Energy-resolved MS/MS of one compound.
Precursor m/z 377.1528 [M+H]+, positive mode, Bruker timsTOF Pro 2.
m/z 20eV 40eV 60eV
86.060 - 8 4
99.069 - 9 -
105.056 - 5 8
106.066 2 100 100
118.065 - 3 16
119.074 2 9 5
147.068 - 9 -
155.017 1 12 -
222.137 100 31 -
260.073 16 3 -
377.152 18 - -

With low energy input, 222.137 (C12H18N2O2+) is the prominent product ion; with high energy input, 106.066 (C7H8N+) is.
formula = C19H24N2O4S
smiles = Cc1ccc(S(=O)(=O)N(CCC(=O)NC(C)CO)c2ccccc2)cc1
